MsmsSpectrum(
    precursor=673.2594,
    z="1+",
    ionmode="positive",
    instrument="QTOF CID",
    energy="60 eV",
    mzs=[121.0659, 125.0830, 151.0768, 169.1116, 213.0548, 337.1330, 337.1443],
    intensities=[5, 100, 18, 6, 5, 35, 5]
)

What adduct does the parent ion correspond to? [2M+H]+
Which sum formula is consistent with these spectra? C15H20N4O3S
Annotated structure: COc1cc(C(C)Nc2nnc(C)c(C)n2)ccc1S(C)(=O)=O
